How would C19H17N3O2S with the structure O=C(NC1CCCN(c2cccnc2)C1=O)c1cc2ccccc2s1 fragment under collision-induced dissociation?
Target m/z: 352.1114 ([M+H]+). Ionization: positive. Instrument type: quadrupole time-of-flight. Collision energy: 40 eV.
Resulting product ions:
m/z 94.0529(5)  96.0450(4)  120.0595(4)  133.0115(5)  147.0927(66)  161.0064(100)  175.0875(4)  191.1062(14)  278.0752(7)  306.0718(13)  334.1011(4)  352.1123(9).
Ion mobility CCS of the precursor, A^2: 189.5
